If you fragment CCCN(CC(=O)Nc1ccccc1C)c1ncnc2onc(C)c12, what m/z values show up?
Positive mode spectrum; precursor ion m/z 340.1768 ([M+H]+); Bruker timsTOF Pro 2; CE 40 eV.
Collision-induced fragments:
mz = np.array([91.055,106.066,107.025,120.082,136.052,137.048,148.051,149.046,149.072,151.062,158.072,162.067,163.062,164.083,165.080,176.083,177.079,205.109,239.119])
rel = np.array([52,49,148,311,114,66,44,44,73,161,61,596,999,101,44,305,173,546,51])
assignment = ["C7H7+","C7H8N+","","C8H10N+","C6H6N3O+","","C7H6N3O+","C6H5N4O+","","C6H7N4O+","","C8H8N3O+","C7H7N4O+","","C7H9N4O+","C9H10N3O+","C8H9N4O+","C10H13N4O+",""]
Ion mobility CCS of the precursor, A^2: 183.1
